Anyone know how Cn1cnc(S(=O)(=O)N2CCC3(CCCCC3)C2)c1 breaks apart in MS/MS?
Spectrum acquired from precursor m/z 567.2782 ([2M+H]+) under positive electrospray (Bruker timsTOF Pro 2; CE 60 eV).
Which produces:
strong (>30%): 284.1428 174.0335 145.0073
medium (5-30%): 162.0340 138.1289 81.0698
weak (<5%): 123.1177
Collision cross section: 235.4
